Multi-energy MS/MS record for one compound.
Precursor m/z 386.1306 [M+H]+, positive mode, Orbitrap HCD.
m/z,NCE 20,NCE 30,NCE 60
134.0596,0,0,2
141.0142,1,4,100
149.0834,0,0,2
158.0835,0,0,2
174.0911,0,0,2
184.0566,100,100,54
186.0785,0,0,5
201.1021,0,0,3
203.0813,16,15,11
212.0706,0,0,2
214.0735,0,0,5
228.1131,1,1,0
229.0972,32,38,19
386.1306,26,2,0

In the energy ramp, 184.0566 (C9H8F2NO+) starts as the base peak and 141.0142 (C7H3F2O+) ends as it.
Exercise: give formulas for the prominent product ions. 229.0972 C13H13N2O2+; 203.0813 C11H11N2O2+; 184.0566 C9H8F2NO+; 141.0142 C7H3F2O+. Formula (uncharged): C20H17F2N3O3. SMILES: COc1ccc(-c2ccc(=O)n(CCNC(=O)c3c(F)cccc3F)n2)cc1.
